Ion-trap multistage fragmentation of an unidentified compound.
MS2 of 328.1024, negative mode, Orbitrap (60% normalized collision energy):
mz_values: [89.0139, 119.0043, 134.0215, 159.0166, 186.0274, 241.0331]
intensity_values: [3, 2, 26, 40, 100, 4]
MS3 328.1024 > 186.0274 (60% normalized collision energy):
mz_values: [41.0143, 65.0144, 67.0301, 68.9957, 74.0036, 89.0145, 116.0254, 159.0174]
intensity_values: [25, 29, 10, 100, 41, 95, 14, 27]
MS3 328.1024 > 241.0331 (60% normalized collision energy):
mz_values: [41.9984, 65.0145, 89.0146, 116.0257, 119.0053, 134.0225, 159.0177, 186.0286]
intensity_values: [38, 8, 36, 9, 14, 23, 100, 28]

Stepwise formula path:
C13H13F3N5O2- -(C6H10N2O2)-> C7H3F3N3-
{"adduct": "[M-H]-", "formula": "C13H14F3N5O2", "smiles": "c1(C(F)(F)F)ccn2c(CNC(=O)N3CCOCC3)nnc2c1"}
